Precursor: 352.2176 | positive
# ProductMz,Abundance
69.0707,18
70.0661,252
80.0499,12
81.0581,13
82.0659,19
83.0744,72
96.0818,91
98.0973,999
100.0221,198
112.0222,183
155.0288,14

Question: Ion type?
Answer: [M+H]+
Question: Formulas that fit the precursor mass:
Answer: C17H35ClNO2P (+2.6 ppm), C17H29N5OS (+3.0 ppm), C14H27F2N5O3 (+6.1 ppm), C14H33N5OS2 (-6.6 ppm), C19H30ClN3O (+7.4 ppm); 23 CHNOPSFCl formulas within 10 ppm
Question: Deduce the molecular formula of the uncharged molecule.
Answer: C17H29N5OS
Question: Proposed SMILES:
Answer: CN1CCC(N2CCC(NC(=O)NCCc3nccs3)CC2)CC1
Question: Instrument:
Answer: Bruker timsTOF Pro 2
Question: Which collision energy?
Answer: 60 eV
Question: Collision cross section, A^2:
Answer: 188.7
